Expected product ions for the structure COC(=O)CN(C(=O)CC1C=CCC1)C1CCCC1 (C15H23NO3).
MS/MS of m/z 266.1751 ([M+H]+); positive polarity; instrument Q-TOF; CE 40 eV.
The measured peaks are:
Moderate (5-30%) | 158.119 [C8H16NO2+] / 109.065 [C7H9O+] / 79.054 [C6H7+] / 69.070 [C5H9+] / 65.039 [C5H5+]
Intense (30-100%) | 90.055 [C3H8NO2+] / 81.070 [C6H9+] / 67.055 [C5H7+]
CCS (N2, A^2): 160.4
